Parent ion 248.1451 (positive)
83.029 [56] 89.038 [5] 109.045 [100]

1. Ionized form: [M+H-NH3]+
2. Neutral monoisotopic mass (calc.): 264.1638
3. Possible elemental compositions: C12H22F2N2O2 (-2.1 ppm), C15H21FN2O (+2.2 ppm), C10H24N4O2S (+9.0 ppm); 9 CHNOPSFCl formulas within 10 ppm
4. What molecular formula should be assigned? C15H21FN2O
5. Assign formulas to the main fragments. 109.045 C7H6F+; 89.038 C7H5+
6. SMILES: CCN(Cc1cccc(F)c1)C(=O)CC1(N)CCC1
7. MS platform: Bruker timsTOF Pro 2
8. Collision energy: 60 eV
9. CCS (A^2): 155.1
